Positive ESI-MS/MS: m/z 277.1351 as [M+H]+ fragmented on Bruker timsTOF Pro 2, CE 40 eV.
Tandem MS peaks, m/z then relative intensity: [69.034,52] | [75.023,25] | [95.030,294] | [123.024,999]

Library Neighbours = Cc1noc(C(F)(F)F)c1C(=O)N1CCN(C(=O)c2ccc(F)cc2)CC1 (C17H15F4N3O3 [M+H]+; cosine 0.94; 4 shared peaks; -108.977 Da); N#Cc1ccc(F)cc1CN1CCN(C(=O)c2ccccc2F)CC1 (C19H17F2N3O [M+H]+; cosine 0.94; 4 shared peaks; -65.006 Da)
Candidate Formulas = C15H17FN2O2 (+1.5 ppm), C12H21ClF4 (+3.7 ppm), C9H19F3N2O4 (-6.8 ppm); 18 CHNOPSFCl formulas within 10 ppm
Formula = C15H17FN2O2
Fragments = 123.024 C7H4FO+; 95.030 C6H4F+; 69.034 C4H5O+
Groups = amide; benzene ring; piperazine; aryl fluoride
Smiles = C(=O)(C1CC1)N1CCN(C(=O)c2ccc(F)cc2)CC1
Name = 1-cyclopropanecarbonyl-4-(4-fluorobenzoyl)piperazine
